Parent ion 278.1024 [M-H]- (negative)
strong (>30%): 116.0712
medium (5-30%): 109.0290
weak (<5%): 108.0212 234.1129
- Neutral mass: 279.1107
- From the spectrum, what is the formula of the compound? C14H17NO5
- Product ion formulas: 234.1129 C13H16NO3-, 116.0712 C5H10NO2-, 109.0290 C6H5O2-, 108.0212 C6H4O2-
- Functional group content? carboxylic acid; amide; benzene ring
- Which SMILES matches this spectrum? C(CC)N(CC(=O)O)C(=O)C1COc2ccccc2O1
- Instrument: Orbitrap ID-X
- Energy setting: 20% (normalized)
